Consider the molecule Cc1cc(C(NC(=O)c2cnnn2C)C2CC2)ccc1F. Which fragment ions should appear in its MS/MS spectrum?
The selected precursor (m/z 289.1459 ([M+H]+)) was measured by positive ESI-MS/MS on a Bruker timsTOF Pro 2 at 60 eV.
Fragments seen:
148.069	23
147.061	43
146.053	18
135.061	9
133.046	43
128.063	25
127.057	12
123.062	100
121.046	3
115.055	20
109.046	23
103.055	28
101.040	3
97.046	5
84.057	16
77.040	14
